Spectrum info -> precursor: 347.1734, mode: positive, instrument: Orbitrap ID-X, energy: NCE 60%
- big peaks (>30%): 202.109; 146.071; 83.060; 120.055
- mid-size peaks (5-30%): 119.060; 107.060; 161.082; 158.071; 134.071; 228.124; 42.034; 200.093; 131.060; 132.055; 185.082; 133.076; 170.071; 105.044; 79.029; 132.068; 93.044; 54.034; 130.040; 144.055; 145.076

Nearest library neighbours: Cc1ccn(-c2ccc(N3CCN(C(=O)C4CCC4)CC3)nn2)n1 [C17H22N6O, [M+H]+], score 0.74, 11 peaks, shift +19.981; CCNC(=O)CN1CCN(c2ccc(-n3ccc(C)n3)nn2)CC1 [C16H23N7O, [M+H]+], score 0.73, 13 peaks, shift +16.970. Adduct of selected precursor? [M+H]+. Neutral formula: C18H18N8. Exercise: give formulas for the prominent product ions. 202.109 C10H12N5+; 146.071 C8H8N3+; 120.055 C6H6N3+; 119.060 C7H7N2+; 83.060 C4H7N2+. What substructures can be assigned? nitrile, pyridine, piperazine, pyrazole. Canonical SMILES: c1(-n2ccc(C)n2)ccc(N2CCN(c3cccnc3C#N)CC2)nn1.
